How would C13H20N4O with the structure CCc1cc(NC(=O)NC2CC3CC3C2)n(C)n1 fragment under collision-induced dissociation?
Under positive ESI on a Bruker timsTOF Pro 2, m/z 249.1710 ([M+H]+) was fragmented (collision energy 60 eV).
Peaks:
> 30 %:
96.056 [C4H6N3+]	98.072 [C4H8N3+]	111.080	124.051 [C5H6N3O+]
5–30 %:
69.045 [C3H5N2+]	81.045 [C4H5N2+]	82.065 [C5H8N+]	83.024 [C3H3N2O+]	83.048	97.064	109.077 [C6H9N2+]	110.072 [C5H8N3+]	122.036 [C5H4N3O+]	126.103 [C6H12N3+]	137.058 [C6H7N3O+]	152.082 [C7H10N3O+]
